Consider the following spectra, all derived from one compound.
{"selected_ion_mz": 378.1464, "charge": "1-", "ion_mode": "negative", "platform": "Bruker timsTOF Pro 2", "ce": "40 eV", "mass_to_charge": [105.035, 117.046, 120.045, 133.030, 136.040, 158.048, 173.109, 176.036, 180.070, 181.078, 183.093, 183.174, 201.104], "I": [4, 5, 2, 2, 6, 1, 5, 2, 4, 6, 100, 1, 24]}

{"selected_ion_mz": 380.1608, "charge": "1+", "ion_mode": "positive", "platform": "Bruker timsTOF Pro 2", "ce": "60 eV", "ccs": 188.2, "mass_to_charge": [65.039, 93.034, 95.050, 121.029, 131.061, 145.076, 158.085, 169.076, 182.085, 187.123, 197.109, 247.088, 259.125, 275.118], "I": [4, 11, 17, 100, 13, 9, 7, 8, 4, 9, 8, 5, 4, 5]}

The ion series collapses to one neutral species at 379.1537 from 378.1464 as [M-H]-; 379.1535 from 380.1608 as [M+H]+.
formula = C21H21N3O4
fragments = from the [M-H]- precursor, 201.104 C12H13N2O-, 183.093 C12H11N2-, 181.078 C12H9N2-, 136.040 C7H6NO2-, 117.046 C7H5N2-
smiles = NC(=O)c1ccccc1OCC(=O)N1c2ccccc2NC(=O)C12CCCC2
